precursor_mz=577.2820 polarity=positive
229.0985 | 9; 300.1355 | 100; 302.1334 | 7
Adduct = [2M+Na]+
Neutral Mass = 277.1460
Formula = C11H23N3O3S
Instrument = Bruker timsTOF Pro 2
Collision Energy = 20/40/60 eV combined
Ccs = 228.0
